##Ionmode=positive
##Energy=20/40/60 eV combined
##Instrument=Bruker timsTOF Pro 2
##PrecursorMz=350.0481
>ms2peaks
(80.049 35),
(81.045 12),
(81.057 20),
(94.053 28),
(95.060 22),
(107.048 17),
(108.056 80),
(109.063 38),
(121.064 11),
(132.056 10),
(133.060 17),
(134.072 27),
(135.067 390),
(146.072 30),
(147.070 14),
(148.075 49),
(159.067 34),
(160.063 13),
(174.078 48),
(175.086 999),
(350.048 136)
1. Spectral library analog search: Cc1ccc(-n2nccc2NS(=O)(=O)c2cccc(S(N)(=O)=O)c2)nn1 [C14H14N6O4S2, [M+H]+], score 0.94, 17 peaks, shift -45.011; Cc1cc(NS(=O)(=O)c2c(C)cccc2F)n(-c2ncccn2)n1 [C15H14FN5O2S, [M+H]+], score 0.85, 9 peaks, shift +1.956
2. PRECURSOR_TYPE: [M+H]+
3. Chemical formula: C14H12ClN5O2S
4. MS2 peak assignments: 174.078 C8H8N5+; 159.067 C8H7N4+
5. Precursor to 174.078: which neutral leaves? C6H5ClO2S
6. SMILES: Cc1ccc(-n2nccc2NS(=O)(=O)c2cccc(Cl)c2)nn1
